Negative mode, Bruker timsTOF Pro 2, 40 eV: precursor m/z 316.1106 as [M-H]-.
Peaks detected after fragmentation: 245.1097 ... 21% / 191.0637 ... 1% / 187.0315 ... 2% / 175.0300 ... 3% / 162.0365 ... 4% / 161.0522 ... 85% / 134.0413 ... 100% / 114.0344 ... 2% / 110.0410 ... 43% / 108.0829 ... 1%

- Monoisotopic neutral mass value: 317.1176
- Elemental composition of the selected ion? C16H15FN3O3-
- Top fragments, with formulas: 161.0522 C9H6FN2-
- Determine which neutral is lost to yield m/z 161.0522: C7H9NO3
- Top-ranked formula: C16H16FN3O3
- What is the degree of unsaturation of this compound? 10
- Structure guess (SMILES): O=C(NC(CC1CC1)C(=O)O)c1cnn(-c2ccc(F)cc2)c1
